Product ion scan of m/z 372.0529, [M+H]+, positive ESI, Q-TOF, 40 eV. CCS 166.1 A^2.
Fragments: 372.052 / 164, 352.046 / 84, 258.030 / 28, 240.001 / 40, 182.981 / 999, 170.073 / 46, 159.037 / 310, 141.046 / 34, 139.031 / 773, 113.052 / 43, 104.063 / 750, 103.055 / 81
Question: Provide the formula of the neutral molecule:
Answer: C15H16BrF2N3O
Question: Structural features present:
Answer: amide; benzene ring; pyrazole; aryl bromide
Question: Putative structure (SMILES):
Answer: CN(CCc1cccc(Br)c1)C(=O)c1ccnn1CC(F)F
